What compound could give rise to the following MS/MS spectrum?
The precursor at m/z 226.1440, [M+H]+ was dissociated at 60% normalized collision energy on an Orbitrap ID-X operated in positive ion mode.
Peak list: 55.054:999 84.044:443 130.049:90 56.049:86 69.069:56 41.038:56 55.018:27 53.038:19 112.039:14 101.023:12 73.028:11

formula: C12H19NO3
groups: carboxylic acid; lactam
smiles: O=C(O)C1CC(=O)N(C2CCCCCC2)C1
